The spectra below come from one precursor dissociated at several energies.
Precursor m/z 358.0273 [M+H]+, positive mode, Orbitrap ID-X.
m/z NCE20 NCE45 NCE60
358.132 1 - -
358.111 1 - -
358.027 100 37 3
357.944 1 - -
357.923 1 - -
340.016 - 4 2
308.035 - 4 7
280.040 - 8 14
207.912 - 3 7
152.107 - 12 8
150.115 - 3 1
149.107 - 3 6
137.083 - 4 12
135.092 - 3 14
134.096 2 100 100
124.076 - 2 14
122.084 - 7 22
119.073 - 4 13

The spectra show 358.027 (C15H15Cl3N3O+) as the strongest signal at low energy, with 134.096 (C9H12N+) taking its place at high energy.
{"formula": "C15H14Cl3N3O", "smiles": "Cc1ccnc(C(C)C)c1NC(=O)c1cc(Cl)c(Cl)nc1Cl"}
